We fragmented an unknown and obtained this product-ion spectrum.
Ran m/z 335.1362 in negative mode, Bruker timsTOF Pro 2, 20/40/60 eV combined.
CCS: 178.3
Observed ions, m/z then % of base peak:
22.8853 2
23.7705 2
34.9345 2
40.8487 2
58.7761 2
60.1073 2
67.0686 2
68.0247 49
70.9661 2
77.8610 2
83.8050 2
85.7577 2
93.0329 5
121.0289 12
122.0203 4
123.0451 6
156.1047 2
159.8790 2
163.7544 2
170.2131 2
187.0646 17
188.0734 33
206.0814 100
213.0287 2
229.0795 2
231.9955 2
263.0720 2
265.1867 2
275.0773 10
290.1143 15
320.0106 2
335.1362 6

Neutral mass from [M+HCOO]-: 335.1362 - 44.9982 = 290.1380 Da.
Formula: C14H18N4O3, +0.4 ppm, RDBE 8 (one of 20 candidates at 10 ppm).
Going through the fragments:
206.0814 C11H12NO3-, loss of C4H7N3O2
188.0734 C11H10NO2-, loss of C4H9N3O3
123.0451 C7H7O2-, loss of C8H12N4O3
121.0289 C7H5O2-, loss of C8H14N4O3
93.0329 C6H5O-, loss of C9H14N4O4
68.0247 C2H2N3-, loss of C13H17NO5
Cleaved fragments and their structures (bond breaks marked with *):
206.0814 *C1(O)CCN(C(=O)c2cc(C)oc2C)C1
188.0734 *C1(*)CCN(C(=O)c2cc(C)oc2C)C1
123.0451 *C(=O)c1cc(C)oc1C
121.0289 *C(=O)c1cc(C)oc1C
Conclusion: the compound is Cc1cc(C(=O)N2CCC(O)(Cn3ccnn3)C2)c(C)o1, formula C14H18N4O3.
